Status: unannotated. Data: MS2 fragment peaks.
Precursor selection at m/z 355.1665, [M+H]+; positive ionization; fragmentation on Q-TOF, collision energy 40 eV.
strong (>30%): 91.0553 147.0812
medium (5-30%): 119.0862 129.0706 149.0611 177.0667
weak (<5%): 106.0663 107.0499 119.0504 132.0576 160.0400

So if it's [M+H]+, the molecule itself is 355.1665 - 1.0073 = 354.1592 Da.
64 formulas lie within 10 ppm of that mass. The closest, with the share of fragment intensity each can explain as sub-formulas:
C17H23FN2O5 +0.3 ppm, 100%
C13H22N8O2S +1.6 ppm, 100%
C20H22N2O4 +3.6 ppm, 100%
C17H26N2O4S -5.9 ppm, 100%
C15H23ClN6O2 +6.0 ppm, 100%
Fragment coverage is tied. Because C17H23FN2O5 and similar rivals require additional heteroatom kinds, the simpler C20H22N2O4 is chosen (+3.6 ppm; RDBE 11).
Sub-formulas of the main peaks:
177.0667 C9H9N2O2+, loss of C11H14O2
149.0611 C9H9O2+, loss of C11H14N2O2
147.0812 C10H11O+, loss of C10H12N2O3
119.0862 C9H11+, loss of C11H12N2O4
91.0553 C7H7+, loss of C13H16N2O4; benzyl/tropylium
The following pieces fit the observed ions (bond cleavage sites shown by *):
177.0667 *NC(=O)NCc1cccc(C(*)=O)c1
149.0611 *Cc1cccc(C(=O)OC)c1
147.0812 *C1CC(C)Oc2ccccc21
91.0553 *Cc1cccc(*)c1
Best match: methyl 3-[({[(2R,4R)-2-methyl-3,4-dihydro-2H-1-benzopyran-4-yl]carbamoyl}amino)methyl]benzoate (C20H22N2O4), SMILES COC(=O)c1cccc(CNC(=O)NC2CC(C)Oc3ccccc32)c1
